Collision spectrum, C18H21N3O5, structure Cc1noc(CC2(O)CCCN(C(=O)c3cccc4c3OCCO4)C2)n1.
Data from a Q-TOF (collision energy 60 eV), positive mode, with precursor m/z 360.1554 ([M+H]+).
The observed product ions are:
strong (>30%): 107.0134 [C6H3O2+] 163.0395 [C9H7O3+]
medium (5-30%): 77.0396 [C6H5+] 79.0551 [C6H7+] 107.0499 [C7H7O+] 135.0450 [C8H7O2+] 137.0243 [C7H5O3+]
weak (<5%): 91.0187 [C6H3O+] 119.0141 [C7H3O2+] 121.0295 [C7H5O2+]
